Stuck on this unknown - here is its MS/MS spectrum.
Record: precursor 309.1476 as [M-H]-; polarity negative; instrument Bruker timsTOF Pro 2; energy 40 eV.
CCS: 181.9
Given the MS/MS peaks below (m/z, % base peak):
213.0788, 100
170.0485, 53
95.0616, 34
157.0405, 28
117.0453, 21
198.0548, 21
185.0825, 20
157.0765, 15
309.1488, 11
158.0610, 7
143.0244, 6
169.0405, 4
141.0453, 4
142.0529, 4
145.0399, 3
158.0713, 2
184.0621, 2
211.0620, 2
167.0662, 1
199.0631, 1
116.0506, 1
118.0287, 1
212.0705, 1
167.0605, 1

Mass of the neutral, [M-H]- basis: 309.1476 + 1.0073 = 310.1549 Da
Exam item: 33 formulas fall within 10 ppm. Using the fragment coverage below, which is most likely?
C8H20ClFN10 +1.2 ppm, 85%
C13H19FN6O2 -1.5 ppm, 90%
C16H18N6O +2.2 ppm, 100%
C14H23N4O2P -3.2 ppm, 90%
C15H23ClN4O -3.7 ppm, 73%
Assigned: C16H18N6O; ppm error +2.2; rings + double bonds 11.
Which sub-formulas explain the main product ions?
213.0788 C11H9N4O-, loss of C5H8N2
198.0548 C10H6N4O-, loss of C6H11N2
185.0825 C10H9N4-, loss of C6H8N2O
157.0765 C10H9N2-, loss of C6H8N4O
142.0529 C9H6N2-, loss of C7H11N4O
141.0453 C9H5N2-, loss of C7H12N4O
95.0616 C5H7N2-, loss of C11H10N4O
The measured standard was N-[3-(4,5-dimethyl-4H-1,2,4-triazol-3-yl)phenyl]-1,3-dimethyl-1H-pyrazole-5-carboxamide (C16H18N6O), SMILES Cc1cc(C(=O)Nc2cccc(-c3nnc(C)n3C)c2)n(C)n1.
